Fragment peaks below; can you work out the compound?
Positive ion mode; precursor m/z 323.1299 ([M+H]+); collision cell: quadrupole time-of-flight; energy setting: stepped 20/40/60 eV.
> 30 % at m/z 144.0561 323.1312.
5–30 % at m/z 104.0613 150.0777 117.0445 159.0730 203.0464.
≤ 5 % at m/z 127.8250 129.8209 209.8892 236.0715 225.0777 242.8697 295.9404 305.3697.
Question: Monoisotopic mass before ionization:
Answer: 322.1230
Question: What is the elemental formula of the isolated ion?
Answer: C18H16FN4O+
Question: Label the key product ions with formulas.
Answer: 144.0561 C8H6N3+, 117.0445 C7H5N2+
Question: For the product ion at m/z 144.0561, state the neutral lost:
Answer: C10H10FNO
Question: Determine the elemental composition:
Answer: C18H15FN4O
Question: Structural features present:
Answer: secondary amine; nitrile; benzene ring; pyridine; imidazole; aryl fluoride
Question: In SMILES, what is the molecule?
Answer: C(#N)c1ccc2ncc(CNC3CCOc4ccc(F)cc43)n2c1
Question: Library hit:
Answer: 3-{[(6-fluoro-3,4-dihydro-2H-1-benzopyran-4-yl)amino]methyl}imidazo[1,2-a]pyridine-6-carbonitrile
